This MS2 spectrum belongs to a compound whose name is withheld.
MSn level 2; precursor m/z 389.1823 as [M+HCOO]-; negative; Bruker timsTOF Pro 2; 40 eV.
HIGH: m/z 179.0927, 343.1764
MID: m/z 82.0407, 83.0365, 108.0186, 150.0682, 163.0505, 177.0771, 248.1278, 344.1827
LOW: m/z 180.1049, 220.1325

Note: [M+HCOO]- assumed; M = 389.1823 - 44.9982 = 344.1841 Da.
45 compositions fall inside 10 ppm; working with C18H24N4O3 (-2.2 ppm; RDBE 9).
Observed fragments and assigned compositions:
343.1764 C18H23N4O3-, loss of formic acid from the adduct (CH2O2)
248.1278 C14H18NO3-, loss of C5H7N3O2
220.1325 C13H18NO2-, loss of C6H7N3O3
180.1049 C10H14NO2-, loss of C9H11N3O3
150.0682 C7H8N3O-, loss of C12H17NO4
108.0186 C4H2N3O-, loss of C15H23NO4
82.0407 C3H4N3-, loss of C16H21NO5
Substructure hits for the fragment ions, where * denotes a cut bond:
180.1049 *N(*)C(=O)c1cc(C(C)(C)C)oc1C
108.0186 *C(=O)Nc1cn[nH]c1
82.0407 *Nc1cn[nH]c1
Hit: 1-(5-tert-butyl-2-methylfuran-3-carbonyl)-N-(1H-pyrazol-4-yl)pyrrolidine-3-carboxamide, C18H24N4O3, N1(C(=O)c2cc(C(C)(C)C)oc2C)CCC(C(=O)Nc2cn[nH]c2)C1
